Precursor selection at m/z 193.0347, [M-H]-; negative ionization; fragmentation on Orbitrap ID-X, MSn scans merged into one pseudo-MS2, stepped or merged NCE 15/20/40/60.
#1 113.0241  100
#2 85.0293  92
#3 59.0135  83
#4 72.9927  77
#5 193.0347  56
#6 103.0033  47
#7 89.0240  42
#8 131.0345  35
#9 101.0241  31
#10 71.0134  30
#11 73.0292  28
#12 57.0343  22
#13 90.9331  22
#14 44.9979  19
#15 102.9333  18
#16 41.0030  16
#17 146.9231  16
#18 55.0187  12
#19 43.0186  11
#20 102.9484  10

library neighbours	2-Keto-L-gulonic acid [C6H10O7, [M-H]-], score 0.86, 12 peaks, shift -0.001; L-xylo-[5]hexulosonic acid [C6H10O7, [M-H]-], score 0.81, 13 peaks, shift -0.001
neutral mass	194.0427
formula	C6H10O7
np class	Carbohydrates > Saccharides
smiles	C(=O)(O)C1OC(O)C(O)C(O)C1O
name	D-GlcA
